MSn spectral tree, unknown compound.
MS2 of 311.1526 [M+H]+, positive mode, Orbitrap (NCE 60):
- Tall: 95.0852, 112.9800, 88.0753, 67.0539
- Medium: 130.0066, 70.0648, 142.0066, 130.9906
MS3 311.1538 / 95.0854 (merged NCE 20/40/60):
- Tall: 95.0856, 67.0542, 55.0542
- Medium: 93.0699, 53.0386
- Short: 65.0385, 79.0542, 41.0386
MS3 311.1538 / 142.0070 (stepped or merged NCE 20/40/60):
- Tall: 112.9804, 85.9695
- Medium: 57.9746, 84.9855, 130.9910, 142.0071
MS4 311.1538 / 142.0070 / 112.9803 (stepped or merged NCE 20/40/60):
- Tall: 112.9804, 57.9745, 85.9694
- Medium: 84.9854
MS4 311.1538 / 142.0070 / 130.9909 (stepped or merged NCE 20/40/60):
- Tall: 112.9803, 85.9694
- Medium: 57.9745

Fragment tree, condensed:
C14H23N4O2S+, minus C7H12N4O2S gives C7H11+
C14H23N4O2S+, minus C10H19NO gives C4H4N3OS+, minus CH3N gives C3HN2OS+
{"formula": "C14H22N4O2S", "smiles": "O=C(NCC1(N2CCOCC2)CCCCC1)c1cnsn1"}
